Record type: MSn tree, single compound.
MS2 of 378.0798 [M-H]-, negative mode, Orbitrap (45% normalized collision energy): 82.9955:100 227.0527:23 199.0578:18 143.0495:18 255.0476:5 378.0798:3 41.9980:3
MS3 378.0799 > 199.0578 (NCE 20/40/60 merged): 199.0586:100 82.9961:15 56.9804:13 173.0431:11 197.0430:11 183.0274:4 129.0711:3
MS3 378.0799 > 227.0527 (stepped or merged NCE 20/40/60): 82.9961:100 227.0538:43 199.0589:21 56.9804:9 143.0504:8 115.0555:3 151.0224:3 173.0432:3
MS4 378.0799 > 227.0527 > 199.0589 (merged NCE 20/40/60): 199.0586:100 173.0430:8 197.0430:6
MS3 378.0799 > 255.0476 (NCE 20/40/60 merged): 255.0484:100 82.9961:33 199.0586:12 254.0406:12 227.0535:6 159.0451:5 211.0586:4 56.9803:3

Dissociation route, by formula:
C21H16NO4S- -(C8H5NO4)-> C13H11S-
C21H16NO4S- -(C7H5NO3)-> C14H11OS- -(CO)-> C13H11S-
C21H16NO4S- -(C6H5NO2)-> C15H11O2S-
Predicted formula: C21H17NO4S. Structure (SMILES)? Cc1ccc(C(O)=C2C(=O)C(=O)N(Cc3ccco3)C2c2cccs2)cc1.
